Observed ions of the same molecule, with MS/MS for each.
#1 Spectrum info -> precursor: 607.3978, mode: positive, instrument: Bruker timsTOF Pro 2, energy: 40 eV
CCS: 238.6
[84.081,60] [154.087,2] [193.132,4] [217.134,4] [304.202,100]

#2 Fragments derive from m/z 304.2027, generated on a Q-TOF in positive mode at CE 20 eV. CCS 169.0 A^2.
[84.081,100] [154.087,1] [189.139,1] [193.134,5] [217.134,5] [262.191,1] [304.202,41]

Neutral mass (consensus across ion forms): 303.1953 from 607.3978 as [2M+H]+; 303.1954 from 304.2027 as [M+H]+
Anyone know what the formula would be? C17H25N3O2. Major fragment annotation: from the [M+H]+ precursor, 217.134 C13H17N2O+, 193.134 C11H17N2O+, 84.081 C5H10N+. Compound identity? (2S)-N-{3-[(N-ethylacetamido)methyl]phenyl}piperidine-2-carboxamide. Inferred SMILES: CCN(Cc1cccc(NC(=O)C2CCCCN2)c1)C(C)=O.
